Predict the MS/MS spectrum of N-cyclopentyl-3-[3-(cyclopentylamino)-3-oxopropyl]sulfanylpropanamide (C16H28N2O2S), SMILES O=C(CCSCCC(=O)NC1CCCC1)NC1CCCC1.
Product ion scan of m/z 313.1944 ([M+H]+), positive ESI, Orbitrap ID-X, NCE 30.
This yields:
55.0177  14 = C3H3O+
72.0441  11 = C3H6NO+
86.0961  45 = C5H12N+
88.0212  10 = C3H6NS+
140.1067  100 = C8H14NO+
143.0159  26 = C6H7O2S+
156.0839  5 = C8H14NS+
159.0583  5 = C6H11N2OS+
174.0946  39 = C8H16NOS+
227.1213  19 = C11H19N2OS+
228.1053  71 = C11H18NO2S+
313.1946  10 = C16H29N2O2S+
